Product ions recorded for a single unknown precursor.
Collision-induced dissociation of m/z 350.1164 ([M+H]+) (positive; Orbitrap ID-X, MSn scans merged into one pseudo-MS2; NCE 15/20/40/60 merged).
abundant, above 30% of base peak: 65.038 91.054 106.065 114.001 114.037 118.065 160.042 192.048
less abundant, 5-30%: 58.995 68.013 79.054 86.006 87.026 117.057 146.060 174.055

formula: C16H19N3O4S
smiles: CC1(C)SC2C(NC(=O)C(N)c3ccccc3)C(=O)N2C1C(=O)O
name: Ampicillin
